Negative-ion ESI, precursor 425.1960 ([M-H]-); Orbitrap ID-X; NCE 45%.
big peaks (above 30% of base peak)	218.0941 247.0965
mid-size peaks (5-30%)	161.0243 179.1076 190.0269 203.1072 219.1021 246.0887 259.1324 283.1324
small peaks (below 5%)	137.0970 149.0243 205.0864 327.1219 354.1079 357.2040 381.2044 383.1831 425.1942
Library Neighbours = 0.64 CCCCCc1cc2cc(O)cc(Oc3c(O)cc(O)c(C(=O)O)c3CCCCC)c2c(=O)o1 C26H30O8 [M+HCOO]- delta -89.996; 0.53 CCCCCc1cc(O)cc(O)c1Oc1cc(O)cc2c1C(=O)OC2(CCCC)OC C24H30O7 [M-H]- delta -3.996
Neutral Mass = 426.2042
Formula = C25H30O6
Precursor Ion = C25H29O6-
Fragments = 247.0965 C14H15O4-; 246.0887 C14H14O4-; 218.0941 C13H14O3-
Class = Phenylpropanoids and polyketides > Isocoumarins and derivatives
Smiles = CCCCCc1cc2cc(O)cc(Oc3c(O)cc(O)cc3CCCCC)c2c(=O)o1
